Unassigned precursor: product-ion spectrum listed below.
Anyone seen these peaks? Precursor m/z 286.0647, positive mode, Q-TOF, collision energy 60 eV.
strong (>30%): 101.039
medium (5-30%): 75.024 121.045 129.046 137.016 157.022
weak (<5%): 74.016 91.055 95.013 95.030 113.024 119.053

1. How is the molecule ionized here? [M+H]+
2. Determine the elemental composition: C13H13ClFNO3
3. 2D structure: C1CC1(C(=O)O)C(=O)NCCc1c(F)cccc1Cl
